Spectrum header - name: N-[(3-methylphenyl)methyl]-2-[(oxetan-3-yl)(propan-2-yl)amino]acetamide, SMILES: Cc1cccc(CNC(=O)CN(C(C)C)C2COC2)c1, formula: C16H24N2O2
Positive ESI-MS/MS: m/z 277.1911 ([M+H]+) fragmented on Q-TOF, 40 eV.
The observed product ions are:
77.039 5
79.055 7
86.060 14
98.096 2
102.055 12
105.070 100
128.107 10
144.103 3
CCS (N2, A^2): 171.8
